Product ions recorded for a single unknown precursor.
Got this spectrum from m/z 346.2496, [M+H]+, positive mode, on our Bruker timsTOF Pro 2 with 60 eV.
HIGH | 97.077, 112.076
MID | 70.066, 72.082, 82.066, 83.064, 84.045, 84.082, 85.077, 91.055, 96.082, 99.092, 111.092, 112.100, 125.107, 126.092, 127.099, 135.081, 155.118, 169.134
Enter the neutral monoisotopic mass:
345.2416
State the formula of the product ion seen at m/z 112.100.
C6H12N2+
Which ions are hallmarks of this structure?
70.066 = pyrrolinium (proline/pyrrolidine immonium)
Proposed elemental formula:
C20H31N3O2
Structure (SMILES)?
Cc1ccccc1OCCN1CCN(C2CCN(C(C)C)C2=O)CC1
Compound:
3-{4-[2-(2-methylphenoxy)ethyl]piperazin-1-yl}-1-(propan-2-yl)pyrrolidin-2-one
